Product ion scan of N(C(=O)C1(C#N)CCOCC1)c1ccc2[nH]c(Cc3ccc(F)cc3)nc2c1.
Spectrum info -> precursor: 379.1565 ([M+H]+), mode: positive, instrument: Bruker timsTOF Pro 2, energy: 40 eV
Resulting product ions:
intense, >30%: 241.101,268.088,379.157
moderate, 5-30%: 109.045,172.051,283.120
faint, <5%: 145.064,240.093
CCS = 204.6
